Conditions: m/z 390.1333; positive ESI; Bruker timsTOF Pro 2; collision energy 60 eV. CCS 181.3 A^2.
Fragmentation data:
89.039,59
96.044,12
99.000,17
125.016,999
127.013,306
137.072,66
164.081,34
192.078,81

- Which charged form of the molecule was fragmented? [M+H]+
- Deduce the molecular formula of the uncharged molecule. C18H20ClN5O3
- Structure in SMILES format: c1c(Cl)cccc1CNC(=O)CCCn1cnc2c1c(=O)n(C)c(=O)n2C
